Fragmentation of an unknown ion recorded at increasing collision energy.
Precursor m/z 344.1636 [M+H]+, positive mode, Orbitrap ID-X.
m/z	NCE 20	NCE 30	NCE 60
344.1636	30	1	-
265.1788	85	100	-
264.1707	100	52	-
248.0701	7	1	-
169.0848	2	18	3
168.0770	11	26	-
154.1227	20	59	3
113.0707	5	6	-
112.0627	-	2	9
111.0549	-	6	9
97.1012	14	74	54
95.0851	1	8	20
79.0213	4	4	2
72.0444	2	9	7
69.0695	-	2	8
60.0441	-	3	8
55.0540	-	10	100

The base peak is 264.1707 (C14H22N3O2+) when the collision energy is low and 55.0540 (C4H7+) when it is high.
Fragment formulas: 265.1788 C14H23N3O2+, 264.1707 C14H22N3O2+, 168.0770 C7H10N3O2+, 154.1227 C9H16NO+, 97.1012 C7H13+, 95.0851 C7H11+, 55.0540 C4H7+
What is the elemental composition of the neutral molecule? C15H25N3O4S
Output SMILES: CN(CC1CCCCC1)C(=O)c1nnc(C(C)(C)S(C)(=O)=O)o1
